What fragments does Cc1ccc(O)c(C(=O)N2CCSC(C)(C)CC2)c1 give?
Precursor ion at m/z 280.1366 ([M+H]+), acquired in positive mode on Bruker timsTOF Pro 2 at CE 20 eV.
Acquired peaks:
HIGH [>30%]: 135.044, 146.100. MID [5-30%]: 90.038, 280.137. LOW [<5%]: 212.075, 224.074.
